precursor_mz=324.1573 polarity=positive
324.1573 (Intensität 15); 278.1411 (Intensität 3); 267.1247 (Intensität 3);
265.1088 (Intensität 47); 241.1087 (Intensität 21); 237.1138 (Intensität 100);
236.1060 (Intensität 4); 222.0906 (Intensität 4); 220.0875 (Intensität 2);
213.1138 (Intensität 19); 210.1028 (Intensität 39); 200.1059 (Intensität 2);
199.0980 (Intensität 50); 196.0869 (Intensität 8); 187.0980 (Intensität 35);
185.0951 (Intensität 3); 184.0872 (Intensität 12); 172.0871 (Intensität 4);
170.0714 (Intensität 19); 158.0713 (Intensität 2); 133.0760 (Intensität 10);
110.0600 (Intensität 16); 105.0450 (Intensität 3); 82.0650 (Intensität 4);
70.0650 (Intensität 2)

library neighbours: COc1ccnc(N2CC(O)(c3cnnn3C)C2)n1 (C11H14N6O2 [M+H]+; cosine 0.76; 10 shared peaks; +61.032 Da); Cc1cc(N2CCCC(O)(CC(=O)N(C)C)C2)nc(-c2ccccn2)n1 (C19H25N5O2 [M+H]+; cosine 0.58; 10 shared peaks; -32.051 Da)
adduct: [M+H]+
candidate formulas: C16H17N7O (+1.7 ppm), C13H18FN7O2 (-1.8 ppm), C8H18F5N7O (+2.2 ppm), C16H25N3S2 (+3.2 ppm); 19 CHNOPSFCl formulas within 5 ppm
formula: C16H17N7O
smiles: Cc1cc(N2CC(O)(c3cnnn3C)C2)nc(-c2ccccn2)n1
instrument: Orbitrap ID-X
collision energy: 30% (normalized)
